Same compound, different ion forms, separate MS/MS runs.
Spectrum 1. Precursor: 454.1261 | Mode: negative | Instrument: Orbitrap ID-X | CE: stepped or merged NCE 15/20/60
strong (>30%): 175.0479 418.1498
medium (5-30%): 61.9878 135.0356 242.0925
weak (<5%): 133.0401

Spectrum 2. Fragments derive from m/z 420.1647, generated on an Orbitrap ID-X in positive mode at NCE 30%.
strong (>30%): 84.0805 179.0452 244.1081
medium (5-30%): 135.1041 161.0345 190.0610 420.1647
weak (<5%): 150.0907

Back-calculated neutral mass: 419.1567 from 454.1261 as [M+Cl]-; 419.1574 from 420.1647 as [M+H]+.
Which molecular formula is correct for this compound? C20H20F3N5O2
Peak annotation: from the [M+Cl]- precursor, 418.1498 C20H19F3N5O2-, 133.0401 C7H5N2O-
Suggested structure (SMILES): CN(c1ncccc1C(F)(F)F)C1CCCN(C(=O)c2cc(-c3ccco3)[nH]n2)C1
